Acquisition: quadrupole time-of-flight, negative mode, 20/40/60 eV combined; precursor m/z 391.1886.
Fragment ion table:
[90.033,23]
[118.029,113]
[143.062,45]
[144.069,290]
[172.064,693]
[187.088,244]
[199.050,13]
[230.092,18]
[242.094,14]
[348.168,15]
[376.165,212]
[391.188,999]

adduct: [M-H]-
formula: C21H24N6O2
smiles: COc1cccc(-c2nc(C(=O)NC3CCN(c4ncccn4)CC3)c(C)[nH]2)c1
